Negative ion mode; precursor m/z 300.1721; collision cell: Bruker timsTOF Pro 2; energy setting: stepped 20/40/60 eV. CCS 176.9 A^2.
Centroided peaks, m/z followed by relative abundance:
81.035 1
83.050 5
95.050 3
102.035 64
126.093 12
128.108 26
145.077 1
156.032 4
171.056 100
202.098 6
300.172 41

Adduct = [M-H]-
Formula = C17H23N3O2
Smiles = CC(NC(=O)N(C)CC1CCCC1O)c1cccc(C#N)c1
